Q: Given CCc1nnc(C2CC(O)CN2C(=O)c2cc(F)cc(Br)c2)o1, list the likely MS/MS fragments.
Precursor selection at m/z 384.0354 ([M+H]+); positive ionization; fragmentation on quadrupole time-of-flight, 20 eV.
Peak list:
{200.935 (64%), 267.978 (4%), 285.988 (60%), 298.984 (13%), 384.036 (100%)}
